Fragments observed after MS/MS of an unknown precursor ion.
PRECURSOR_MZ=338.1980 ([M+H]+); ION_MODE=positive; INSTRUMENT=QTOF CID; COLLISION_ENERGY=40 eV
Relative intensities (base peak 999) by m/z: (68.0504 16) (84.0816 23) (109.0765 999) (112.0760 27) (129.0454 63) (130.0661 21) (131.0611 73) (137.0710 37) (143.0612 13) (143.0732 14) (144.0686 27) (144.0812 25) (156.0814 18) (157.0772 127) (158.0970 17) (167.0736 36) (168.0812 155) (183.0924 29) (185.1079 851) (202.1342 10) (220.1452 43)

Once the [M+H]+ adduct is accounted for, M = 338.1980 - 1.0073 = 337.1907 Da.
Candidates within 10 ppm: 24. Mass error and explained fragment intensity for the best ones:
C19H23N5O +1.4 ppm, 99%
C16H24FN5O2 -2.0 ppm, 92%
C17H28N3O2P -3.5 ppm, 92%
We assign C19H23N5O, which fits the MS/MS peaks best (+1.4 ppm; RDBE = 11).
Diagnostic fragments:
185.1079 C12H13N2+, loss of C7H11N3O
168.0812 C12H10N+, loss of C7H14N4O
157.0772 C10H9N2+, loss of C9H15N3O
131.0611 C8H7N2+, loss of C11H17N3O
109.0765 C6H9N2+, loss of C13H15N3O
Cleaved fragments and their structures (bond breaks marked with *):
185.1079 *C1CCCN(c2ccccc2C#N)C1
109.0765 *Cc1c(C)n[nH]c1C
The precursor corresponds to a C19H23N5O species with structure Cc1n[nH]c(C)c1CC(=O)NC1CCCN(c2ccccc2C#N)C1.
